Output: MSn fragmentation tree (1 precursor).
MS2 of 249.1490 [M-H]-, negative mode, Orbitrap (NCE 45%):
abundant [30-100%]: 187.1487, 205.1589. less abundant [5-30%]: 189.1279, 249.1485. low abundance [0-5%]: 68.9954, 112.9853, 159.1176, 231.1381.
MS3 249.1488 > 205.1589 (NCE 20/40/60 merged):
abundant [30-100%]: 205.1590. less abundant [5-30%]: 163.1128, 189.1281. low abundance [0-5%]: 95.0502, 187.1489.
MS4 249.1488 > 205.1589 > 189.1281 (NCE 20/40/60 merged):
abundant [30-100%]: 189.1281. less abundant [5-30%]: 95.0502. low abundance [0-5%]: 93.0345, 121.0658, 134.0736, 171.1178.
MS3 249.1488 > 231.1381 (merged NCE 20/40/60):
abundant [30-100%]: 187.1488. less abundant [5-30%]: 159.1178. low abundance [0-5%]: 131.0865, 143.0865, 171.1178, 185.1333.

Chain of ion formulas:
C15H21O3- -(CO2)-> C14H21O- -(CH4)-> C13H17O-
C15H21O3- -(H2O)-> C15H19O2-
{"formula": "C15H22O3", "class": "Sesquiterpenoids", "smiles": "CC1CCC2C(C(=O)O)=CC3(O)CC(C)(C)CC123"}
